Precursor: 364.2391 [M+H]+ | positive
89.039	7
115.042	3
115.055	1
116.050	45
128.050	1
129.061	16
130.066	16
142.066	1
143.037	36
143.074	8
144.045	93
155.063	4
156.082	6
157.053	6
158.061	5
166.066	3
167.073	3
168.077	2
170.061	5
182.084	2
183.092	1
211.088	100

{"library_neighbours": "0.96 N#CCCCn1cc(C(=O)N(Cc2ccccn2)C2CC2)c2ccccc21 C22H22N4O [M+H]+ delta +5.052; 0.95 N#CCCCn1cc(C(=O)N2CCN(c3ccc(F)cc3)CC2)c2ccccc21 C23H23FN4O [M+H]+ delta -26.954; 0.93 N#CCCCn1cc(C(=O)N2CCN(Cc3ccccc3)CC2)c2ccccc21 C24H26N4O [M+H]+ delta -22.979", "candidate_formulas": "C10H28F3N9O2 (0.0 ppm), C20H30FN3O2 (-1.1 ppm), C23H29N3O (+2.1 ppm), C17H31F2N3O3 (-4.2 ppm), C18H29F4N3 (+5.7 ppm); 19 CHNOPSFCl formulas within 10 ppm", "formula": "C23H29N3O", "smiles": "N#CCCCn1cc(C(=O)N(CC2CCCCC2)C2CC2)c2ccccc21", "name": "1-(3-cyanopropyl)-N-(cyclohexylmethyl)-N-cyclopropyl-1H-indole-3-carboxamide", "instrument": "Bruker timsTOF Pro 2", "collision_energy": "60 eV", "ccs": "191.5"}
